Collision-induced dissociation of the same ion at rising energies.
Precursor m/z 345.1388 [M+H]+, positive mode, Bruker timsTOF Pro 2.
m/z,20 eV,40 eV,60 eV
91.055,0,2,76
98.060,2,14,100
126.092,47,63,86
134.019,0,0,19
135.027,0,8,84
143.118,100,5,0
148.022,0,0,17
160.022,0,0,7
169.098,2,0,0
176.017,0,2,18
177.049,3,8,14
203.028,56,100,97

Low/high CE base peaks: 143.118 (C7H15N2O+) / 98.060 (C5H8NO+).
- Fragmentation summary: 203.028 C10H7N2OS+, 177.049 C9H9N2S+, 143.118 C7H15N2O+, 126.092 C7H12NO+, 98.060 C5H8NO+
- What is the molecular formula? C17H20N4O2S
- Which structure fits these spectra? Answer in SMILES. O=C(NCCCN1CCCC1=O)Nc1nc(-c2ccccc2)cs1
